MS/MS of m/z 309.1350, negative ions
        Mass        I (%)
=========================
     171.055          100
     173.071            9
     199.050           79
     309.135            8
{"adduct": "[M-H]-", "formula": "C17H18N4O2", "smiles": "Cn1cccc1CNC(=O)CCc1nc(=O)c2ccccc2[nH]1", "instrument": "Orbitrap ID-X", "collision_energy": "45% (normalized)"}
